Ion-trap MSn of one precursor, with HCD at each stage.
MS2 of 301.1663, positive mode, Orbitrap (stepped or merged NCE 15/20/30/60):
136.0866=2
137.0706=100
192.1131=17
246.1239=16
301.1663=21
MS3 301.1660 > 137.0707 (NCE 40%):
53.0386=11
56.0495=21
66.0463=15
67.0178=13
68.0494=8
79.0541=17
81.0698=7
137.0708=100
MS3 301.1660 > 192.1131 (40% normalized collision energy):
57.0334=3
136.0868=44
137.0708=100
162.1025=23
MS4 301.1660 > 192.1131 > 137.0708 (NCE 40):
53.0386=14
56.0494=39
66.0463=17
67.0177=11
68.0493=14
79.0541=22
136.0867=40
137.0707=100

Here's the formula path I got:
C16H21N4O2+ -(C9H12N2O)-> C7H9N2O+
C16H21N4O2+ -(C6H7NO)-> C10H14N3O+ -(C3H5N)-> C7H9N2O+
adduct	[M+H]+
formula	C16H20N4O2
smiles	Cc1cc(OC2CN(C(=O)c3c(C)nn(C)c3C)C2)ccn1
